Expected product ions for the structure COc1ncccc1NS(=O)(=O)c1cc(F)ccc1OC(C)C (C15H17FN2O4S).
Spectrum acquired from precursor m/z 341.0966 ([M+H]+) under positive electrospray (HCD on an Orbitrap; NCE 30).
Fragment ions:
30-100% | 125.0706	124.0628
5-30% | 299.0502
0-5% | 110.0472	107.0363	161.0019
